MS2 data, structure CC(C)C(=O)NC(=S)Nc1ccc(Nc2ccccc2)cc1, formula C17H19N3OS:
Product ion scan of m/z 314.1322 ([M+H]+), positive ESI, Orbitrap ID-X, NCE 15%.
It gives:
88.075:58[C4H10NO+] 185.107:19[C12H13N2+] 227.064:100[C13H11N2S+] 244.091:20[C13H14N3S+] 314.133:49[C17H20N3OS+]
